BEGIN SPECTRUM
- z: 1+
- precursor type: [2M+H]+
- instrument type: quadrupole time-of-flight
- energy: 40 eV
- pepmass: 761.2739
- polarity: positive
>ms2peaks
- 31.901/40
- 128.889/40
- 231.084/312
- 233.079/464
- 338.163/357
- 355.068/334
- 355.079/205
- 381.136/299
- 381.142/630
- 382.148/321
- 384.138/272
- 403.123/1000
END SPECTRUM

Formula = C17H21FN4O3S
Rdbe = 9
Smiles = N#Cc1ccc(CNC(=O)N2CCCC(N3CCCS3(=O)=O)C2)cc1F
